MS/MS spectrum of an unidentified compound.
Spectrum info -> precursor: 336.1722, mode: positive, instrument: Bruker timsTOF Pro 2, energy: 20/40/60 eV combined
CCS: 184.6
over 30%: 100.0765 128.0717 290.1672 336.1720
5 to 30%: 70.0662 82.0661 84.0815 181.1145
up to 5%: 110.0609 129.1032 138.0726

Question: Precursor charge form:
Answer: [M+H]+
Question: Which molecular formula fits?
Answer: C17H22FN3O3
Question: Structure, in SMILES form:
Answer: O=C(O)C1CCCN1CC(=O)N1CCN(c2ccccc2F)CC1
